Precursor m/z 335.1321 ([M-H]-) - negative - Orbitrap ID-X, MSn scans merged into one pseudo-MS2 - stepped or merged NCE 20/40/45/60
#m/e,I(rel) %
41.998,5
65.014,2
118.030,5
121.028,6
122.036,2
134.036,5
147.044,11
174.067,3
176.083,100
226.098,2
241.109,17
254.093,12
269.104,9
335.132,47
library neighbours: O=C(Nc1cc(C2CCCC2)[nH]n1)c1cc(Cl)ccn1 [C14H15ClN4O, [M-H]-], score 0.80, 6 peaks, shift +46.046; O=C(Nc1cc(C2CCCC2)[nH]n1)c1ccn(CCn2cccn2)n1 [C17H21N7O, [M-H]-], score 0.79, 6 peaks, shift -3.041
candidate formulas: C8H22F2N6O4S (+0.7 ppm), C16H18F2N4O2 (-1.2 ppm), C13H25ClN4O2S (+2.1 ppm), C11H18F6N4O (+2.7 ppm), C11H21FN6O3S (+4.1 ppm); 30 CHNOPSFCl formulas within 5 ppm
formula: C16H18F2N4O2
fragments: 269.104 C14H13N4O2-, 254.093 C14H12N3O2-, 241.109 C13H13N4O-, 176.083 C9H10N3O-, 147.044 C7H5N3O-
smiles: O=C(Nc1cc(C2CCCC2)[nH]n1)c1ccc(OCC(F)F)nc1
name: N-(5-cyclopentyl-1H-pyrazol-3-yl)-6-(2,2-difluoroethoxy)pyridine-3-carboxamide
